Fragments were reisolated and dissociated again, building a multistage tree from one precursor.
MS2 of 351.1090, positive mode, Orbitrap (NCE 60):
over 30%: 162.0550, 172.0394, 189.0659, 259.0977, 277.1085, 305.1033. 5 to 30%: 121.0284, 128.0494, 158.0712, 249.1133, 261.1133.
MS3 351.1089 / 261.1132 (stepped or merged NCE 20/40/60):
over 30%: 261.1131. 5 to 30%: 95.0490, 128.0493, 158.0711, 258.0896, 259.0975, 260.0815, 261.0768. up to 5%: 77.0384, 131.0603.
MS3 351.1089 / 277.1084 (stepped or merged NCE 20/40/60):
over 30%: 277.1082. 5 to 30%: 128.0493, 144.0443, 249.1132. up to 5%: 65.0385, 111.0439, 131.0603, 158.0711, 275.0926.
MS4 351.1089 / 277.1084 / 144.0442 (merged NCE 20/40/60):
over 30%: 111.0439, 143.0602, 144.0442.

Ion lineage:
C18H15N4O4+, minus C2H2O4 gives C16H13N4+
C18H15N4O4+, minus C2H2O3 gives C16H13N4O+
{"adduct": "[M+H]+", "formula": "C18H14N4O4", "smiles": "O=C(O)c1cccc(Nc2ccnc(Nc3cccc(C(=O)O)c3)n2)c1"}
